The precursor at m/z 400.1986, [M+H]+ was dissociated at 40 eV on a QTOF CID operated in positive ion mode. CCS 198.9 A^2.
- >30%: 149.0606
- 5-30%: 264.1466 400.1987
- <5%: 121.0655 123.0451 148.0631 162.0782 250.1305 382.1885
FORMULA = C20H25N5O4
FRAGMENTS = 264.1466 C12H18N5O2+; 149.0606 C9H9O2+
SMILES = CN(Cc1ccc2c(c1)OCCO2)c1ncnc2c1ncn2CC(C)(CO)CO
